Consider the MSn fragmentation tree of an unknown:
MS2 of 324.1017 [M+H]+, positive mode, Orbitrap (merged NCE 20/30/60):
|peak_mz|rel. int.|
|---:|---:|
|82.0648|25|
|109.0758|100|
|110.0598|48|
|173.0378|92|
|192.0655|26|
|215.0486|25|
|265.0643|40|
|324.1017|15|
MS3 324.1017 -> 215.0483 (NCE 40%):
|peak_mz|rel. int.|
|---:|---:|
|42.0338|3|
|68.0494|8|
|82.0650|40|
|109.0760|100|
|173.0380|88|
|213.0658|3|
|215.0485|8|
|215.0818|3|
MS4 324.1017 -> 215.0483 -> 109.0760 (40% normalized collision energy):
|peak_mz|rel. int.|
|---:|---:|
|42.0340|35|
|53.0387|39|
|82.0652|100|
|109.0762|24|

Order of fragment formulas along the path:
C14H18N3O4S+ -(C6H7NO)-> C8H11N2O3S+ -(C2H2O3S)-> C6H9N2+
Which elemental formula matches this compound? C14H17N3O4S. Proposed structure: CC1=NS(=O)(=O)NC(C)=C1CCC(=O)Nc1ccc(O)cc1.
